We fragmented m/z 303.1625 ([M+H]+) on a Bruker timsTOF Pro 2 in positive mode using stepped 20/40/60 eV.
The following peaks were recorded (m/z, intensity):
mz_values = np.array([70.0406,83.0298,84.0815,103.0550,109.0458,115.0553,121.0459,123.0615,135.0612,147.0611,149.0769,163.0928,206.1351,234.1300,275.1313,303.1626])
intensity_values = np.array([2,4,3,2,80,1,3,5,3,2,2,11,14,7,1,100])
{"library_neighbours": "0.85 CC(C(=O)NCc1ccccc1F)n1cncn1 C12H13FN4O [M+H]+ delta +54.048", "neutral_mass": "302.1543", "formula": "C16H19FN4O", "diagnostic_ions": "109.0458 = fluorobenzyl", "smiles": "CC(C(=O)NCC1(c2ccc(F)cc2)CCC1)n1cncn1"}
